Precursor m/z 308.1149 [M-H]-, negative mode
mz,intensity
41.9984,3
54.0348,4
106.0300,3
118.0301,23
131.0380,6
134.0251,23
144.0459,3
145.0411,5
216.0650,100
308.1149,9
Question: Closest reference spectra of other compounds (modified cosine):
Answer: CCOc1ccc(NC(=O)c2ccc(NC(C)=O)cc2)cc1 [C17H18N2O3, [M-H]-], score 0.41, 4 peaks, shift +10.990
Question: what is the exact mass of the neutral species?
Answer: 309.1226
Question: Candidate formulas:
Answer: C12H20FNO7 (-0.7 ppm), C16H15N5O2 (-1.3 ppm), C8H17ClFN9O (-2.2 ppm), C13H24FNO2S2 (-3.5 ppm); 16 CHNOPSFCl formulas within 5 ppm
Question: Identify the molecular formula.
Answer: C16H15N5O2
Question: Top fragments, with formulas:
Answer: 216.0650 C10H8N4O2-, 134.0251 C7H4NO2-, 131.0380 C8H5NO-, 118.0301 C7H4NO-
Question: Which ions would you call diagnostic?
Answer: 41.9984 = cyanate
Question: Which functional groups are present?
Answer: amide; benzene ring; pyridine
Question: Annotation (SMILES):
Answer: Cn1nncc1C(=O)Nc1ccc(OCc2ccncc2)cc1
Question: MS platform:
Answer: Orbitrap ID-X
Question: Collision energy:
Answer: NCE 15/20/60 merged
